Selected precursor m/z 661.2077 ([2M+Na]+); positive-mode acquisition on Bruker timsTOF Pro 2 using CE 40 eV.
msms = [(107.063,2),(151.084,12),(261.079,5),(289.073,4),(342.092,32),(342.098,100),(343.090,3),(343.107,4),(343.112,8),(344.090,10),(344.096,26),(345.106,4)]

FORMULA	C16H18ClN3O2
FRAGMENTS	342.098 C16H18ClN3NaO2+, 261.079 C14H14ClN2O+, 151.084 C6H12N2NaO+
RDBE	9
SMILES	CNC(=O)C1CCCN1C(=O)c1[nH]c2ccc(C)cc2c1Cl
